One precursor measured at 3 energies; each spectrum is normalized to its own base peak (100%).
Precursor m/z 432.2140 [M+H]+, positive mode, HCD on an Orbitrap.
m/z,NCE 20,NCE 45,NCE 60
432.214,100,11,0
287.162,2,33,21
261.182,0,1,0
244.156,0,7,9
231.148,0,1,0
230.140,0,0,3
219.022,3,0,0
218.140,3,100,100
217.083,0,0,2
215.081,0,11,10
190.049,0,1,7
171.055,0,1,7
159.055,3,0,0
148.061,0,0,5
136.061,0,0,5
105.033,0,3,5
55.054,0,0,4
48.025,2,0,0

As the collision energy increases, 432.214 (C23H26N7O2+) gives way to 218.140 (C11H16N5+) as the dominant ion.
Fragment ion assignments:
287.162 C14H19N6O+; 218.140 C11H16N5+; 215.081 C12H11N2O2+
Formula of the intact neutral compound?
C23H25N7O2
Molecular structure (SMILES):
O=C(NCCn1ncc2c(N3CCCCCC3)ncnc21)c1cc(-c2ccccc2)on1
